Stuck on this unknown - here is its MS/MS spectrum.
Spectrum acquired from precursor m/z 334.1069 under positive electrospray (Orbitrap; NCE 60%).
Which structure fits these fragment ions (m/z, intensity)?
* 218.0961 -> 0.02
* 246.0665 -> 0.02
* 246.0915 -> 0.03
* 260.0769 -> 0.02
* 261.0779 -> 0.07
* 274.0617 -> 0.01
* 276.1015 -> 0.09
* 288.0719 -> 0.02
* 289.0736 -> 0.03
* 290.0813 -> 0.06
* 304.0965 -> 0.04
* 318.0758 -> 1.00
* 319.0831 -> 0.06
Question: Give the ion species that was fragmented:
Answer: [M+H]+
Question: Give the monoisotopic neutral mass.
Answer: 333.1001
Question: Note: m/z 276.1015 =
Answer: C18H14NO2+
Question: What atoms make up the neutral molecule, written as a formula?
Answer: C20H15NO4
Question: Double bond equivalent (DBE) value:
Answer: 14
Question: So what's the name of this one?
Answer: Dihydrosanguinarine
Question: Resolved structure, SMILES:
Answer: CN1Cc2c(ccc3c2OCO3)-c2ccc3cc4c(cc3c21)OCO4
